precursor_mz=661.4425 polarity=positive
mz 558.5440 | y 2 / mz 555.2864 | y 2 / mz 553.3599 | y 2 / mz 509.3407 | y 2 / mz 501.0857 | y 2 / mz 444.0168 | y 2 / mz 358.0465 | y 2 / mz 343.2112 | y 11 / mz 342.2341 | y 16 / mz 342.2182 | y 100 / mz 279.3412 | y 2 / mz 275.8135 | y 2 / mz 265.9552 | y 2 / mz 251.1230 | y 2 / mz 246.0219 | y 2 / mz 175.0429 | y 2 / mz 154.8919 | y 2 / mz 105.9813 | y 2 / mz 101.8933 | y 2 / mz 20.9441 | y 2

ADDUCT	[2M+Na]+
FORMULA	C18H29N3O2
INSTRUMENT	Bruker timsTOF Pro 2
COLLISION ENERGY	40 eV
CCS	271.4
